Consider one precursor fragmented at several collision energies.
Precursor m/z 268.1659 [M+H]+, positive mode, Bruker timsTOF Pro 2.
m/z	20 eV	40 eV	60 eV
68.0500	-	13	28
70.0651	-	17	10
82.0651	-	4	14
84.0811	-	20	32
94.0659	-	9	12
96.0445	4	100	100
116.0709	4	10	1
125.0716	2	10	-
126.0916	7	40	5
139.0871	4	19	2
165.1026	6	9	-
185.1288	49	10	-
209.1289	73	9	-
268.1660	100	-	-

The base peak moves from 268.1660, C13H22N3O3+, at the lowest energy to 96.0445, C5H6NO+, at the highest.
Top-ranked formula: C13H21N3O3. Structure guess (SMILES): CC(=O)NCC1CN(Cc2cc(C)no2)CCCO1.
